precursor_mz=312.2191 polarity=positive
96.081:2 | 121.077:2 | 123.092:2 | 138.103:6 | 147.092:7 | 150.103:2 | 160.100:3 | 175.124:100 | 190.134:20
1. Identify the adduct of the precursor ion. [M+H]+
2. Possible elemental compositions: C15H26FN5O (-1.0 ppm), C18H25N5 (+2.7 ppm), C10H29N7O2S (+4.8 ppm), C14H31ClFN3O (-6.9 ppm), C17H29NO4 (+7.0 ppm); 12 CHNOPSFCl formulas within 10 ppm
3. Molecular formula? C18H25N5
4. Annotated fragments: 190.134 C11H16N3+, 175.124 C11H15N2+, 147.092 C9H11N2+, 138.103 C7H12N3+
5. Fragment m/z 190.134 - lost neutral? C7H10N2
6. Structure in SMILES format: CC(C)c1nccc(N2CCCC2c2nc3c([nH]2)CCCC3)n1
7. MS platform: Bruker timsTOF Pro 2
8. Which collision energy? 40 eV
9. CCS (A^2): 178.5
